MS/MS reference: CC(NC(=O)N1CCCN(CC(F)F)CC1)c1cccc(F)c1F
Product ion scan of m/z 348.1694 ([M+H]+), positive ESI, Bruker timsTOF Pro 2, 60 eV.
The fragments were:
strong (>30%): 122.078 [C5H10F2N+] 108.063 [C4H8F2N+] 94.047 [C3H6F2N+] 137.089 [C5H11F2N2+] 163.069 [C6H9F2N2O+] 165.121 [C7H15F2N2+]
medium (5-30%): 101.039 141.052 88.056 [C4H7FN+] 121.046 74.041 [C3H5FN+] 135.074 [C5H9F2N2+] 120.063 [C5H8F2N+] 163.106 [C7H13F2N2+] 84.081 [C5H10N+] 162.097 [C7H12F2N2+]
weak (<5%): 98.084 [C5H10N2+] 115.036 [C6H5F2+] 91.055 92.031 [C3H4F2N+]
